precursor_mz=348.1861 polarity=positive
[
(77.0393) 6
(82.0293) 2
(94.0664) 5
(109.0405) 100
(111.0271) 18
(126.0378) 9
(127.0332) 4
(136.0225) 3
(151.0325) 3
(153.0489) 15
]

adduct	[M+H]+
candidate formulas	C12H28F2N3O4P (+0.8 ppm), C14H26FN5O2S (-0.9 ppm), C17H25N5OS (+2.4 ppm), C16H30ClN3OS (-2.8 ppm); 34 CHNOPSFCl formulas within 10 ppm
formula	C17H25N5OS
groups	amide; pyrazole; thiazole
smiles	CCC(CC)n1ncc(C(=O)NC2CCc3nc(N)sc3C2)c1C
name	N-[(6S)-2-amino-4,5,6,7-tetrahydro-1,3-benzothiazol-6-yl]-5-methyl-1-(pentan-3-yl)-1H-pyrazole-4-carboxamide
instrument	Bruker timsTOF Pro 2
collision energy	60 eV
ccs	197.2
